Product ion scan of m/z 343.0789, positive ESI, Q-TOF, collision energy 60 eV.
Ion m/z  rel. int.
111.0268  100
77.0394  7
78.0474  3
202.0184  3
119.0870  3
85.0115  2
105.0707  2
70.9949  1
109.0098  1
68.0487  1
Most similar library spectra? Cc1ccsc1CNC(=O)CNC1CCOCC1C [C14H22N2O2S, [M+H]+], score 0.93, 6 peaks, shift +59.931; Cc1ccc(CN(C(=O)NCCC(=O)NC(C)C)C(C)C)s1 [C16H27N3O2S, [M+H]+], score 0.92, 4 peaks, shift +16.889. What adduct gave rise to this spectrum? [M+H]+. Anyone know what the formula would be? C14H18N2O4S2. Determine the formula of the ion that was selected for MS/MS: C14H19N2O4S2+. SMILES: CNS(=O)(=O)c1cc(C(=O)N(C)Cc2sccc2C)c(C)o1.
